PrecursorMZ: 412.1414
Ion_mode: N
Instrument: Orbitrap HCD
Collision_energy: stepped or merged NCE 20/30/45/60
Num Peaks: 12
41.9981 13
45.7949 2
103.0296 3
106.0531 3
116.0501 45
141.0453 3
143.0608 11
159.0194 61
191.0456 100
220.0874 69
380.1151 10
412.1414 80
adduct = [M-H]-
precursor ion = C23H18N5O3-
diagnostic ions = 41.9981 = cyanate
formula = C23H19N5O3
groups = amide, methoxy, carbamate, benzene ring, pyridine, pyrazole
smiles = COC(=O)Nc1ccc(NC(=O)c2cn(-c3ccccc3)nc2-c2cccnc2)cc1
